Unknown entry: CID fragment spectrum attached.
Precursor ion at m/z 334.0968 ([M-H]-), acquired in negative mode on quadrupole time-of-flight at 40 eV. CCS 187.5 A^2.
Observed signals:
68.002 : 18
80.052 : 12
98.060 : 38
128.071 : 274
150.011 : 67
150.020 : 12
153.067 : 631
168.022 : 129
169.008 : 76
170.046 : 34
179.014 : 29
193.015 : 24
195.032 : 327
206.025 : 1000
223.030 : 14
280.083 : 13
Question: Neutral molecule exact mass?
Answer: 335.1037
Question: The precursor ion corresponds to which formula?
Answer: C16H17ClN3O3-
Question: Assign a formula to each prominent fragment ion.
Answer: 168.022 C8H7ClNO-, 153.067 C7H9N2O2-, 150.011 C8H5ClN-
Question: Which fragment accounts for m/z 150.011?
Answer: C8H5ClN-
Question: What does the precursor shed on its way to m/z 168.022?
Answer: C8H10N2O2
Question: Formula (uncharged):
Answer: C16H18ClN3O3
Question: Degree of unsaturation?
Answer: 9
Question: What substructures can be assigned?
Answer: amide, benzene ring, aryl chloride
Question: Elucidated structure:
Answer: c1(C(=O)NCc2nnc(C3CCCOC3)o2)ccc(Cl)c(C)c1
